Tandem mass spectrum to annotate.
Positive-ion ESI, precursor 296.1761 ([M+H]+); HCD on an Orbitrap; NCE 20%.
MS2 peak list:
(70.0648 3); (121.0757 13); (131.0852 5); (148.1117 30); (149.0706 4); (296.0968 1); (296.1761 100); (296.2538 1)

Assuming [M+H]+, subtracting the adduct gives 296.1761 - 1.0073 = 295.1688 Da for the neutral.
The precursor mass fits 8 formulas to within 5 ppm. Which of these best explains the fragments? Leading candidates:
C18H21N3O +1.2 ppm, 100%
C8H19F2N9O +2.6 ppm, 69%
C15H22FN3O2 -2.6 ppm, 100%
Rather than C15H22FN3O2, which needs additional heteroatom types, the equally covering C18H21N3O is selected (+1.2 ppm, RDBE 10).
Here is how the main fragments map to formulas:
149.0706 C8H9N2O+, loss of C10H13N
148.1117 C10H14N+, loss of C8H8N2O
131.0852 C10H11+, loss of C8H11N3O
121.0757 C7H9N2+, loss of C11H13NO
70.0648 C4H8N+, loss of C14H14N2O; pyrrolinium (proline/pyrrolidine immonium)
Output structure O=C(C1CCc2[nH]ncc2C1)N1CCCC1c1ccccc1, formula C18H21N3O.
